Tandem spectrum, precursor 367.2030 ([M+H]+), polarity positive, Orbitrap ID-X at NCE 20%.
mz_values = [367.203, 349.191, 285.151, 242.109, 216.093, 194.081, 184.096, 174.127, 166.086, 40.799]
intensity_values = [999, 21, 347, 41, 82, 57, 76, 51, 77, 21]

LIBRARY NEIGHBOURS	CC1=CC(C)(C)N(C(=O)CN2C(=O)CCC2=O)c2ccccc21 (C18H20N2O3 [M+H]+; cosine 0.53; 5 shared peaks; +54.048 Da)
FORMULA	C20H23FN6
PRECURSOR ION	C20H24FN6+
FRAGMENTS	285.151 C16H18FN4+, 242.109 C14H13FN3+, 216.093 C12H11FN3+
RDBE	12
SMILES	Cc1cnn(CCN2CCN(c3ncnc(-c4ccccc4)c3F)CC2)c1
